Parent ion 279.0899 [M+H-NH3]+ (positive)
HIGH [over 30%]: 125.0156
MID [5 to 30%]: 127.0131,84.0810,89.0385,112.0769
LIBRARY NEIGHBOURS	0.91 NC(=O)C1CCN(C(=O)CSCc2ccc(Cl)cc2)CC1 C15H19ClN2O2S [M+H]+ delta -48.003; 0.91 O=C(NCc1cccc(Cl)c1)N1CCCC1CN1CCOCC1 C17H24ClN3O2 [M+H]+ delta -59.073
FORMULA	C14H18ClN3O2
FRAGMENTS	125.0156 C7H6Cl+; 89.0385 C7H5+; 84.0810 C5H10N+
DIAGNOSTIC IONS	125.0156 = chlorobenzyl; 84.0810 = tetrahydropyridinium (piperidine type)
SMILES	NC(=O)N1CCCC(C(=O)NCc2ccccc2Cl)C1
NAME	N3-[(2-chlorophenyl)methyl]piperidine-1,3-dicarboxamide
INSTRUMENT	Bruker timsTOF Pro 2
COLLISION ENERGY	40 eV
CCS	155.9
